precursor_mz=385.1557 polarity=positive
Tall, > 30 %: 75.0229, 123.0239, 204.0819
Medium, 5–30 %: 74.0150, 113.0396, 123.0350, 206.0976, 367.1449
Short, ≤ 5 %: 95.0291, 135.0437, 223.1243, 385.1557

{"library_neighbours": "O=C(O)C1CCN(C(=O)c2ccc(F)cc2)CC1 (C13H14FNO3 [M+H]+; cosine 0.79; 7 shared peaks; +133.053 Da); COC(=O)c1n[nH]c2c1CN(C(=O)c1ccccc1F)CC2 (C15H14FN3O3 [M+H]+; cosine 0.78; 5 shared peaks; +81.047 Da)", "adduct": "[M+H]+", "neutral_mass": "384.1485", "formula": "C21H21FN2O4", "neutral_losses": "H2O (water) to 367.1449", "smiles": "O=C(Cc1cccc(C(=O)O)c1)NC1CCN(C(=O)c2ccccc2F)CC1", "instrument": "Orbitrap ID-X, MSn scans merged into one pseudo-MS2", "collision_energy": "merged NCE 20/30/40/60"}
